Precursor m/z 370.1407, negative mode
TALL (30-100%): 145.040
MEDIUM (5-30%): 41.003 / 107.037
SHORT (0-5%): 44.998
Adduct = [M+HCOO]-
Formula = C18H19N3O3
Groups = amide, lactam, aniline nitrogen, benzene ring
Smiles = CCOc1ccc(NC(=O)CC2Nc3ccccc3NC2=O)cc1
Instrument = Orbitrap ID-X
Collision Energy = 60% (normalized)
